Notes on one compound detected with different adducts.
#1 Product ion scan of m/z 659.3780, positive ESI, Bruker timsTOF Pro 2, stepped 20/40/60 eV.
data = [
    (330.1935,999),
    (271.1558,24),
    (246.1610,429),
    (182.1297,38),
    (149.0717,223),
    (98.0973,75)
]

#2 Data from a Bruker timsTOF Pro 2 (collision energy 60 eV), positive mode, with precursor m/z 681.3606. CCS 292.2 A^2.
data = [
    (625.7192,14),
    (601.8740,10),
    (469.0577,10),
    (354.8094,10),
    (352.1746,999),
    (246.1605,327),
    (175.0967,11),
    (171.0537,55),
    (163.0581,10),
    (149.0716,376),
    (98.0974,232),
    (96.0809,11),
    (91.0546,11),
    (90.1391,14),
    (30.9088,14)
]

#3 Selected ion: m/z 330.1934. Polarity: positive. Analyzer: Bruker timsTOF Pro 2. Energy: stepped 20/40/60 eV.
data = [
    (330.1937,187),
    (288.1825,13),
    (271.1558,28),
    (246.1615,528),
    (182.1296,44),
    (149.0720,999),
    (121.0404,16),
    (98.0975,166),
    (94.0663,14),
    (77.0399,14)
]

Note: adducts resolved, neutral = 329.1854 from 659.3780 as [2M+H]+; 329.1857 from 681.3606 as [2M+Na]+; 329.1861 from 330.1934 as [M+H]+.
1. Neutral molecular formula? C17H23N5O2
2. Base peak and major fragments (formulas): from the [M+H]+ precursor, 246.1615 C14H20N3O+, 182.1296 C9H16N3O+, 149.0720 C8H9N2O+, 98.0975 C6H12N+
3. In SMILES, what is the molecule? c1(C(=O)N2CCCCCC2c2noc(C)n2)[nH]nc2c1CCCC2
